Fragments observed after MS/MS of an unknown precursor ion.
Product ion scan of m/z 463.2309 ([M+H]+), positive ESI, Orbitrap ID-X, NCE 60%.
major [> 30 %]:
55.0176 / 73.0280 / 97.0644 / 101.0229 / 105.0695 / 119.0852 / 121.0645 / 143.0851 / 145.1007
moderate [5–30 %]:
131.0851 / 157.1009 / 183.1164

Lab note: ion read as [M+H]+, so M = 463.2309 - 1.0073 = 462.2236 Da.
Neutral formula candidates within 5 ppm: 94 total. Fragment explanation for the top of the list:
C29H34O3S +1.6 ppm, 100%
C21H30N6O6 +2.0 ppm, 100%
C25H34O8 -3.8 ppm, 100%
Parsimony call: C25H34O8 (-3.8 ppm, RDBE 9) beats C29H34O3S, which covers the fragments equally but needs more heteroatom kinds.
Interpretation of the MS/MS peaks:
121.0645 C8H9O+, loss of C17H26O7
105.0695 C8H9+, loss of C17H26O8
101.0229 C4H5O3+, loss of C21H30O5
73.0280 C3H5O2+, loss of C22H30O6
55.0176 C3H3O+, loss of C22H32O7
Compound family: Lipids and lipid-like molecules > Steroids and steroid derivatives > Pregnane steroids
Assigned: hydrocortisone hemisuccinate / C25H34O8 / CC12CCC(=O)C=C1CCC1C2C(O)CC2(C)C1CCC2(O)C(=O)COC(=O)CCC(=O)O
